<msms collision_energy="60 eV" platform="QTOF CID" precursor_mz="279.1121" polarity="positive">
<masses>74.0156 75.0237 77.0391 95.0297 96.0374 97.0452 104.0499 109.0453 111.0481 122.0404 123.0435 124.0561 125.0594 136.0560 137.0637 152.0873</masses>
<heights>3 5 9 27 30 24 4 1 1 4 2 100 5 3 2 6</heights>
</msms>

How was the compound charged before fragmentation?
[M+H]+
Give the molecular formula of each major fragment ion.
124.0561 C7H7FN+; 96.0374 C6H5F+; 95.0297 C6H4F+
Which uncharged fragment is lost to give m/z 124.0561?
C5H8F3NO
Molecular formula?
C12H14F4N2O
What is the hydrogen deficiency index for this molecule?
5
Functional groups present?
amide; aniline nitrogen; benzene ring; trifluoromethyl; aryl fluoride
What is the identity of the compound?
2-[ethyl(3-fluorophenyl)amino]-N-(2,2,2-trifluoroethyl)acetamide
Canonical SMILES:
CCN(CC(=O)NCC(F)(F)F)c1cccc(F)c1
